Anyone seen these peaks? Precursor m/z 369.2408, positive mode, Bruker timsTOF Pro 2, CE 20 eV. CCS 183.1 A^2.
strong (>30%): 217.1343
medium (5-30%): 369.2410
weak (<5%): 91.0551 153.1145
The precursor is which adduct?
[M+H]+
Theoretical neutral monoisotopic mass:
368.2325
Candidate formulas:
C20H28N6O (+2.9 ppm), C15H34FN4O3P (-4.7 ppm), C15H28F4N6 (+6.4 ppm), C21H33FO4 (-7.5 ppm), C13H33N6O4P (+9.3 ppm); 34 CHNOPSFCl formulas within 10 ppm
Provide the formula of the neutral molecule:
C20H28N6O
Ion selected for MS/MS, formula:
C20H29N6O+
Annotate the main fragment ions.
217.1343 C13H17N2O+; 153.1145 C7H13N4+
Output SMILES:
c1ccc(CN2CCC(CNC(=O)N3CCCC(n4cncn4)C3)C2)cc1
Identified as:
N-[(1-benzylpyrrolidin-3-yl)methyl]-3-(1H-1,2,4-triazol-1-yl)piperidine-1-carboxamide
